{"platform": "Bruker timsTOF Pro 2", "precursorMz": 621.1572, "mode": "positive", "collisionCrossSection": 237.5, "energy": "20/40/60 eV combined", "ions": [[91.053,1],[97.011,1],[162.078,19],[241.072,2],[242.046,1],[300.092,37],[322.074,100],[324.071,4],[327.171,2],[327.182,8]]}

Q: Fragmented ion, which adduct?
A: [2M+Na]+
Q: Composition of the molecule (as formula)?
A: C14H13N5OS
Q: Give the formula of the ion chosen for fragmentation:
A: C28H26N10NaO2S2+
Q: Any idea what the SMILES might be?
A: O=C(CCc1ccsc1)Nc1nnc(-c2ccccn2)[nH]1
